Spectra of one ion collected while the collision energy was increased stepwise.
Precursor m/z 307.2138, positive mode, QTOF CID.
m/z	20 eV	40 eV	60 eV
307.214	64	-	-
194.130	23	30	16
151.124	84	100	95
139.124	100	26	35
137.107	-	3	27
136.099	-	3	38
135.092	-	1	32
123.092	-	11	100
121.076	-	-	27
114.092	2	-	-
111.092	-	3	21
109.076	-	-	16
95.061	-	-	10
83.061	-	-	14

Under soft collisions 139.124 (C8H15N2+) leads; under hard collisions 123.092 (C7H11N2+) leads.
What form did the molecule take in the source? [M+H]+. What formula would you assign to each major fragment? 194.130 C10H16N3O+, 151.124 C9H15N2+, 139.124 C8H15N2+, 137.107 C8H13N2+, 136.099 C8H12N2+, 135.092 C8H11N2+, 123.092 C7H11N2+, 121.076 C7H9N2+. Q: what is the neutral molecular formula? C16H26N4O2. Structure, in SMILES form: N(Cc1c(CC)nn(C)c1CC)C(=O)NC1CC2CCC1O2.
